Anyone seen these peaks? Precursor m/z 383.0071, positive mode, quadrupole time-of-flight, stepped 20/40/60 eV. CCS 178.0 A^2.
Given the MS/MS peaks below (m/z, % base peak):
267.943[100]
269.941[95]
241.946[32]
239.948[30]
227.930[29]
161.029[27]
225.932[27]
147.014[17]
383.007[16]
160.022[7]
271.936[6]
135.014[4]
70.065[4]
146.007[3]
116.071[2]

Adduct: [M+H]+
Precursor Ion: C15H16BrN2O3S+
Fragments: 267.943 C10H7BrNOS+, 239.948 C9H7BrNS+, 225.932 C8H5BrNS+, 161.029 C9H7NS+, 160.022 C9H6NS+, 147.014 C8H5NS+, 135.014 C7H5NS+, 70.065 C4H8N+
Diagnostic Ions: 70.065 = pyrrolinium (proline/pyrrolidine immonium)
Formula: C15H15BrN2O3S
Smiles: C1(C(=O)O)CCCN1C(=O)CCc1nc2cc(Br)ccc2s1
Name: (2R)-1-[3-(5-bromo-1,3-benzothiazol-2-yl)propanoyl]pyrrolidine-2-carboxylic acid
